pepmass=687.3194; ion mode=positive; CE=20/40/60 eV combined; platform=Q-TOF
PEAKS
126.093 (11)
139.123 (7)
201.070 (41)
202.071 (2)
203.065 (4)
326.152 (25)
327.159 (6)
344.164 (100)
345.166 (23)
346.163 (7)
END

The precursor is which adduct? [2M+H]+. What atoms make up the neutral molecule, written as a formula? C15H25N3O4S. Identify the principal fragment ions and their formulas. 326.152 C15H24N3O3S+, 139.123 C8H15N2+, 126.093 C7H12NO+. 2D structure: CCCCn1cc(S(=O)(=O)N2CCCC(CC(=O)O)C2)c(C)n1.
